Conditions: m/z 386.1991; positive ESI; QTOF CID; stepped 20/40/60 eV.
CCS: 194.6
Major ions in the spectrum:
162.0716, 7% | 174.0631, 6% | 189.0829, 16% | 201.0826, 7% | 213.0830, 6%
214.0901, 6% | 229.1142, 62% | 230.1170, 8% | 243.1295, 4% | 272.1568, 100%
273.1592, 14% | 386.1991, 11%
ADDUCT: [M+H]+
NEUTRAL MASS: 385.1914
PRECURSOR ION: C20H25FN5O2+
FRAGMENTS: 272.1568 C16H19FN3+, 229.1142 C14H14FN2+, 189.0829 C11H10FN2+
FORMULA: C20H24FN5O2
RDBE: 11
SMILES: COCc1noc(CN2Cc3cnn(-c4ccc(F)cc4)c3CC(C)(C)C2)n1
